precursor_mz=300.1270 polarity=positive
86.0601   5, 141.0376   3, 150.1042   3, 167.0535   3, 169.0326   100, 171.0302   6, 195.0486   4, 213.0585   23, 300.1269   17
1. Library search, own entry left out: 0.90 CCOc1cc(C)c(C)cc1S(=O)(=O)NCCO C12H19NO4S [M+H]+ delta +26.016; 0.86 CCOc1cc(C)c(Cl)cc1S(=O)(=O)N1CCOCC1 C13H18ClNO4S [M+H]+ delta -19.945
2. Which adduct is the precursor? [M+H]+
3. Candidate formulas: C14H21NO4S (+2.0 ppm), C17H18ClN3 (+2.7 ppm), C9H16F3N5O3 (-2.7 ppm), C13H24Cl2FNO (-7.3 ppm); 28 CHNOPSFCl formulas within 10 ppm
4. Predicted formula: C14H21NO4S
5. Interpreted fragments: 213.0585 C10H13O3S+, 195.0486 C10H11O2S+, 169.0326 C8H9O2S+, 141.0376 C7H9OS+, 86.0601 C4H8NO+
6. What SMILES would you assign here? O=S(=O)(c1cc(C)c(C)cc1OCC)N1CCOCC1
7. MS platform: Bruker timsTOF Pro 2
8. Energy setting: 20 eV
9. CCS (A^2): 163.2
